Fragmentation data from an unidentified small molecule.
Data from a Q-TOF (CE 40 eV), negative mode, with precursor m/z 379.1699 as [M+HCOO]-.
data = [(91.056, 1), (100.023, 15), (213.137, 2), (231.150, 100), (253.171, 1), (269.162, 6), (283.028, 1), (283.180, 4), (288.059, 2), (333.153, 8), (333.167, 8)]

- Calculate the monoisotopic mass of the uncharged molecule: 334.1715
- Precursor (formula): C19H27N2O4S-
- What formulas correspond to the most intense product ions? 333.167 C18H25N2O2S-, 231.150 C14H19N2O-, 100.023 C4H6NS-
- The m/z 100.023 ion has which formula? C4H6NS-
- Which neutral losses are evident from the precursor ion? CH2O2 (formic acid from the adduct) to 333.167
- Formula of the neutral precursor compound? C18H26N2O2S
- Index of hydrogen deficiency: 7
- Which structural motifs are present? urea; benzene ring
- So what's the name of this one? 3-[(1-benzylcyclopentyl)methyl]-1-(1-oxo-1lambda4-thiolan-3-yl)urea
- Identify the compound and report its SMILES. O=C(NCC1(Cc2ccccc2)CCCC1)NC1CCS(=O)C1
